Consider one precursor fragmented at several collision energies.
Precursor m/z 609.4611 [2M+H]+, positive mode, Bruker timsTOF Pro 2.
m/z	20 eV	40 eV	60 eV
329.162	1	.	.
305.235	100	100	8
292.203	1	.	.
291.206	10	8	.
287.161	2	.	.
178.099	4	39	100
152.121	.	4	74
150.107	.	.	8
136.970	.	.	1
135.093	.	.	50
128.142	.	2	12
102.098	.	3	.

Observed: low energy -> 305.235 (C17H29N4O+) base peak; high energy -> 178.099 (C9H12N3O+) base peak.
Empirical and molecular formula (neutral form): C17H28N4O
Proper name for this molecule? N-[(2-methylcyclohexyl)methyl]-4-(1H-pyrazol-5-yl)piperidine-1-carboxamide
Tentative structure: CC1CCCCC1CNC(=O)N1CCC(c2ccn[nH]2)CC1
